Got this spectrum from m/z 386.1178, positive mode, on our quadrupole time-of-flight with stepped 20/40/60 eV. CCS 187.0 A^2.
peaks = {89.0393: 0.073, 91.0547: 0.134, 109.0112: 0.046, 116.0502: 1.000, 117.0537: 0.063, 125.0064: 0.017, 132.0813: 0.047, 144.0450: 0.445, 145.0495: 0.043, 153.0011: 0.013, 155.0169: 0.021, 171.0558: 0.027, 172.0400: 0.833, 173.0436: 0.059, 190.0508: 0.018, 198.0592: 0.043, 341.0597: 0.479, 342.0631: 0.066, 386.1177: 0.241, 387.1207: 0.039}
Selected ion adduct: [M+H]+. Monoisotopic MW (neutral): 385.1096. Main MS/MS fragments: 341.0597 C17H13N2O4S+, 172.0400 C10H6NO2+, 116.0502 C8H6N+. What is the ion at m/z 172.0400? C10H6NO2+. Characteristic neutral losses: C2H7N (dimethylamine or ethylamine) to 341.0597. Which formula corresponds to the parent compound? C19H19N3O4S. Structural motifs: amide; phenol; sulfonamide; benzene ring; pyridine. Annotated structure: c1(C(=O)NCc2ccccc2S(=O)(=O)N(C)C)cc(O)nc2ccccc12.
